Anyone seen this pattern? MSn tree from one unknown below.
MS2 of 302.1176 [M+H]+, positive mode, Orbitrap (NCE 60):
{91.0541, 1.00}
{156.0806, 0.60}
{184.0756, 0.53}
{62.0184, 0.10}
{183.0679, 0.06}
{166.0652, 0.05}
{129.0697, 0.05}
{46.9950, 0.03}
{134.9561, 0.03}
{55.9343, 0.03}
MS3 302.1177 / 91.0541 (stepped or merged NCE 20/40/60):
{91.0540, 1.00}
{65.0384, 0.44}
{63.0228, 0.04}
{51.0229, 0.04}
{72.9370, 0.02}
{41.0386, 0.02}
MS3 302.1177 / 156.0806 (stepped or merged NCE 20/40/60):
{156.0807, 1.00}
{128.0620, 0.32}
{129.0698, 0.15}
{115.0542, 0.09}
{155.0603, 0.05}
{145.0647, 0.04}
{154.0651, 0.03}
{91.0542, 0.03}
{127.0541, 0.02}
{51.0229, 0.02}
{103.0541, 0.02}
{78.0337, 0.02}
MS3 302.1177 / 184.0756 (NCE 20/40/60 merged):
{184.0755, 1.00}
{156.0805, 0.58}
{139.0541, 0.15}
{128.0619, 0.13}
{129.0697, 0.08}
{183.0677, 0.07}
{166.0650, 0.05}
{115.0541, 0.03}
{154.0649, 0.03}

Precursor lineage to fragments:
C20H16NO2+, minus C13H9NO2 gives C7H7+
C20H16NO2+, minus C9H6O2 gives C11H10N+
C20H16NO2+, minus C8H6O gives C12H10NO+
Formula	C20H15NO2
Smiles	O=C(Cc1ccccc1)Nc1ccc2c(c1)oc1ccccc12
